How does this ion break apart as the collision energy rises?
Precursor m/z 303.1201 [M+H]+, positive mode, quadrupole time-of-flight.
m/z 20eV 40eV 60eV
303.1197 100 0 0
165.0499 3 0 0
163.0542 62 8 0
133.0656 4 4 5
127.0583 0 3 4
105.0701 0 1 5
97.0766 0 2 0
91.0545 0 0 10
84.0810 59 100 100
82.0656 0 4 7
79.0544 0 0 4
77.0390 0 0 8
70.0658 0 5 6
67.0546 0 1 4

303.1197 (C13H23N2O2S2+) is most intense at low collision energy but is overtaken by 84.0810 (C5H10N+) at high collision energy.
Question: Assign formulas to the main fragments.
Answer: 84.0810 C5H10N+
Question: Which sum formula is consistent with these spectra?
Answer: C13H22N2O2S2
Question: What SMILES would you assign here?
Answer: CC(C)(C)c1ccc(S(=O)(=O)NC2CCCNC2)s1
Question: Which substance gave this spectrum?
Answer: 5-tert-butyl-N-[(3S)-piperidin-3-yl]thiophene-2-sulfonamide
